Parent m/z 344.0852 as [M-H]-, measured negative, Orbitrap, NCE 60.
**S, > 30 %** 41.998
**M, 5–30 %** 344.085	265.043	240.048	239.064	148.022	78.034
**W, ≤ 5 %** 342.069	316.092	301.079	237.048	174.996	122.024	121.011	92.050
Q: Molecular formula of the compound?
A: C20H15N3OS
Q: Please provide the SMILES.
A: c1cc2nc(-c3ccc(NC(=O)c4cccnc4)cc3)sc2cc1C
Q: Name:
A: N-[4-(6-methyl-1,3-benzothiazol-2-yl)phenyl]pyridine-3-carboxamide
